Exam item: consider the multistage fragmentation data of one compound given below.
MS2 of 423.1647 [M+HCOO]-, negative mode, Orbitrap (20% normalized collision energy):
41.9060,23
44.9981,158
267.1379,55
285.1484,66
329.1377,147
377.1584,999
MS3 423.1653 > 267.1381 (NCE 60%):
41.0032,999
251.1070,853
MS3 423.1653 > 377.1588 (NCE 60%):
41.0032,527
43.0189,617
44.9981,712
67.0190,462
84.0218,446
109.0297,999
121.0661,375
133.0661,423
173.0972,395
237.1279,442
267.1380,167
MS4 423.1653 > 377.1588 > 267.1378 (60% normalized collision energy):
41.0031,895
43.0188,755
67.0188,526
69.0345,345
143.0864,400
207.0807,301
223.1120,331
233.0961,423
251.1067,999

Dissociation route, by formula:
C21H27O9- -(C3H8O7)-> C18H19O2-
C21H27O9- -(CH2O2)-> C20H25O7- -(C2H6O5)-> C18H19O2-
Question: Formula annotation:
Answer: C20H26O7
Question: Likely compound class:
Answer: Organoheterocyclic compounds > Lactones > Gamma butyrolactones
Question: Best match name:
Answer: challenge-201
Question: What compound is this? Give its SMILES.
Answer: CC1CC2OCC3(O)CCC(O)C(C14CC(c1ccoc1)OC4=O)C23CO
